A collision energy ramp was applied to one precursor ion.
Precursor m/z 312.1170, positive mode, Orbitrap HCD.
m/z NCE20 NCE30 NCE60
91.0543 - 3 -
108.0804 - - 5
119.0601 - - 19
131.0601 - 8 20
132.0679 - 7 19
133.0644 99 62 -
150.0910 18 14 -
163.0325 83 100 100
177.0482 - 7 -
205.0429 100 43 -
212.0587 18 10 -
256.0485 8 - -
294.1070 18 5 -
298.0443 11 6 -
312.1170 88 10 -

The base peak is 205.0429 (C10H9N2OS+) when the collision energy is low and 163.0325 (C8H7N2S+) when it is high.
- Ion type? [M+H]+
- Label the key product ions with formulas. 294.1070 C17H16N3S+; 205.0429 C10H9N2OS+; 163.0325 C8H7N2S+; 150.0910 C9H12NO+; 133.0644 C9H9O+; 132.0679 C8H8N2+; 131.0601 C8H7N2+; 119.0601 C7H7N2+
- Proposed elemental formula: C17H17N3OS
- What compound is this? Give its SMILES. Cc1ccc(NC(=O)CSCc2nc3ccccc3[nH]2)cc1
